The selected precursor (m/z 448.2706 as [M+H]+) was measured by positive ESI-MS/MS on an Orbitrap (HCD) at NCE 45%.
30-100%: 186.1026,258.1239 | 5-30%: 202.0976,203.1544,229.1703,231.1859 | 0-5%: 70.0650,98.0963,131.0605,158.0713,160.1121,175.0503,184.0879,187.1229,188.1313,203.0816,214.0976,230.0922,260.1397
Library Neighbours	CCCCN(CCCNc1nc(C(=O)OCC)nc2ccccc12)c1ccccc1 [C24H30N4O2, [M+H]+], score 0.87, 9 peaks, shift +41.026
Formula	C26H33N5O2
Fragments	258.1239 C14H16N3O2+; 231.1859 C15H23N2+; 229.1703 C15H21N2+; 203.1544 C13H19N2+; 203.0816 C11H11N2O2+; 202.0976 C11H12N3O+; 186.1026 C11H12N3+; 158.0713 C9H8N3+
Groups	ester, tertiary amine, aniline nitrogen, benzene ring, piperazine, pyrimidine
Smiles	CCOC(=O)c1nc(NCCCN2CCN(c3cc(C)ccc3C)CC2)c2ccccc2n1
